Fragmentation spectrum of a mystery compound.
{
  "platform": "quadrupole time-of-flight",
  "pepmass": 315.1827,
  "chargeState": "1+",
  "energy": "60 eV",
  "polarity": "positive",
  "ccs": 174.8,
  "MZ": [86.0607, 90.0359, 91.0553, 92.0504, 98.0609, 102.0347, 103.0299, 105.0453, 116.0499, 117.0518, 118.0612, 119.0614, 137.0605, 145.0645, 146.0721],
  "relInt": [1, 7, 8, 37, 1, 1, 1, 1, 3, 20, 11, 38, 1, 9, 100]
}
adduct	[M+H]+
formula	C17H22N4O2
groups	amide, pyridine, morpholine, pyrazole
smiles	Cc1cnc2c(cnn2CC(=O)N2CCOCC2CC2CC2)c1
